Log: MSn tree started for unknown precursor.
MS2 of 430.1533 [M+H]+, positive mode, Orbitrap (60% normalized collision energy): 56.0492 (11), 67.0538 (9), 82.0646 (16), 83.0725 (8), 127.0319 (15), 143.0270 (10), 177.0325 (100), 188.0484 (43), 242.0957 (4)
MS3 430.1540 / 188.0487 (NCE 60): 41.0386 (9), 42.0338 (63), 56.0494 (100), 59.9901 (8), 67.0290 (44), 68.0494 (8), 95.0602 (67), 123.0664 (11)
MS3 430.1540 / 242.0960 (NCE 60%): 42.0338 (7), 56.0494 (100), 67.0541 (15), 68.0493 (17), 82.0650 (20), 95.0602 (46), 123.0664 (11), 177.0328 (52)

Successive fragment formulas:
C20H24N5O4S+, minus C14H14N2O2 gives C6H10N3O2S+
C20H24N5O4S+, minus C10H8N2O2 gives C10H16N3O2S+
- Formula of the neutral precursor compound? C20H23N5O4S
- Molecular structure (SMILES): CCn1cnc(S(=O)(=O)N2CCC(C(=O)Nc3cccc(-c4ccno4)c3)CC2)c1
- Name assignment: 1-[(1-ETHYL-1H-IMIDAZOL-4-YL)SULFONYL]-N-[3-(1,2-OXAZOL-5-YL)PHENYL]PIPERIDINE-4-CARBOXAMIDE
